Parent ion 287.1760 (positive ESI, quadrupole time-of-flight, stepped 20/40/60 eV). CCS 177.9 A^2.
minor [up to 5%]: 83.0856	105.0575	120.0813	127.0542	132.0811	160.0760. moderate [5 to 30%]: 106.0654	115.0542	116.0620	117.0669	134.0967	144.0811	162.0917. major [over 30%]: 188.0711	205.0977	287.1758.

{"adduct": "[M+H]+", "formula": "C17H22N2O2", "name": "N-cyclohexyl-2-oxo-2,3,4,5-tetrahydro-1H-1-benzazepine-7-carboxamide", "smiles": "O=C1CCCc2cc(C(=O)NC3CCCCC3)ccc2N1"}
